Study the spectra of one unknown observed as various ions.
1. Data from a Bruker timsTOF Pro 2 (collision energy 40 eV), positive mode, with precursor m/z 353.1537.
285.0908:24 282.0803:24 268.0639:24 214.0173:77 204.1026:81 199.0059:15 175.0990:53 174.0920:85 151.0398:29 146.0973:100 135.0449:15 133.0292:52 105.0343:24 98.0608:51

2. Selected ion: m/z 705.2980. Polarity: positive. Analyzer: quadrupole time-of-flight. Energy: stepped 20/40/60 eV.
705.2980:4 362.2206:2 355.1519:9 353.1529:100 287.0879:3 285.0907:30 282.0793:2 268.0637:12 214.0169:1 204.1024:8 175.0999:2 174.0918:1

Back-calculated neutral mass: 352.1464 from 353.1537 as [M+H]+; 352.1454 from 705.2980 as [2M+H]+.
1. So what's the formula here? C17H24N2O4S
2. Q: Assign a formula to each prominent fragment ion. from the [M+H]+ precursor, 214.0173 C8H8NO4S+, 204.1026 C12H14NO2+, 175.0990 C11H13NO+, 174.0920 C11H12NO+, 146.0973 C10H12N+
3. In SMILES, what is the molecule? COc1ccc(C(=O)N2CCCC2)cc1S(=O)(=O)NC1CCCC1
